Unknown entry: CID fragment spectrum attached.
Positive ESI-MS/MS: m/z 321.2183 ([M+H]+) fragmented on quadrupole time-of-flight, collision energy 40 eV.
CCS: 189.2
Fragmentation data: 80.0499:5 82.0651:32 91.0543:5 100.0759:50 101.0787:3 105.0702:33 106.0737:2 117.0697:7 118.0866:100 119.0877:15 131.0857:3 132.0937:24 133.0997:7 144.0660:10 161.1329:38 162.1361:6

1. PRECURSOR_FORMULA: C18H29N2O3+
2. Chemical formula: C18H28N2O3
3. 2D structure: CCC(C)(C)c1ccc(CNC(=O)N2CC(O)CC2CO)cc1
